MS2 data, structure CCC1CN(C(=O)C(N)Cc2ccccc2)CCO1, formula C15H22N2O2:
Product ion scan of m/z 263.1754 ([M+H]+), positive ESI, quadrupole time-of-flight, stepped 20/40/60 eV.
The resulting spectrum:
```
(77.040,10) C6H5+
(91.055,5) C7H7+
(93.071,3) C7H9+
(103.055,30) C8H7+
(116.108,34) C6H14NO+
(120.082,100) C8H10N+
(263.176,9) C15H23N2O2+
```
Collision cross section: 166.2
